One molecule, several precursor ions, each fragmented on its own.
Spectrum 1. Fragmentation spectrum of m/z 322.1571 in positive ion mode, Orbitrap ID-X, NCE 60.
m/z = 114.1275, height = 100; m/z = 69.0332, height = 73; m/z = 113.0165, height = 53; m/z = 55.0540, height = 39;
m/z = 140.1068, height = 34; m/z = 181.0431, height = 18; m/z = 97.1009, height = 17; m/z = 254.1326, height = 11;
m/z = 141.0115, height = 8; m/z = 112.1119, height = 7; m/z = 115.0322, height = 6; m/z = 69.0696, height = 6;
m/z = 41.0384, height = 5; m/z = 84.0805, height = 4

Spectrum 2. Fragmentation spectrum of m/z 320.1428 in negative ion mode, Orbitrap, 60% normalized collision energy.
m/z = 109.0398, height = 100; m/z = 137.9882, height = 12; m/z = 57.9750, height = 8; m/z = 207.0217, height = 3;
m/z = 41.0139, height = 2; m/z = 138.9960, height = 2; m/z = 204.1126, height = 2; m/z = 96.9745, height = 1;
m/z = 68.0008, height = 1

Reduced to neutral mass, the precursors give 321.1498 from 322.1571 as [M+H]+, 321.1501 from 320.1428 as [M-H]-.
Proposed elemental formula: C16H23N3O2S. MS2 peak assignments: from the [M+H]+ precursor, 140.1068 C8H14NO+, 114.1275 C7H16N+, 113.0165 C4H5N2S+, 69.0332 C4H5O+, 55.0540 C4H7+. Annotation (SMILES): CCC1CCCCN1C(=O)Cc1csc(NC(=O)C2CC2)n1.
